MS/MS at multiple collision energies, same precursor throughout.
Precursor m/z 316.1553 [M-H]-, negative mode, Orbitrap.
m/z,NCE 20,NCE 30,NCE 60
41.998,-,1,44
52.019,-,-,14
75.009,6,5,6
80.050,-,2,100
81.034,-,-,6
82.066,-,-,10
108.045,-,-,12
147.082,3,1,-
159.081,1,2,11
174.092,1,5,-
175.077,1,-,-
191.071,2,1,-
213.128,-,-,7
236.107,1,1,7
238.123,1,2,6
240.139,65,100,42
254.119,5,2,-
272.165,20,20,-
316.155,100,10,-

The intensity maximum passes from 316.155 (C18H22NO4-) at low energy to 80.050 (C5H6N-) at high energy.
FRAGMENTS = 272.165 C17H22NO2-; 240.139 C16H18NO-; 159.081 C11H11O-; 108.045 C6H6NO-; 80.050 C5H6N-; 52.019 C3H2N-; 41.998 CNO-
FORMULA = C18H23NO4
SMILES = COCC1(C(=O)O)CCN(C(=O)c2ccc3c(c2)CCCC3)C1
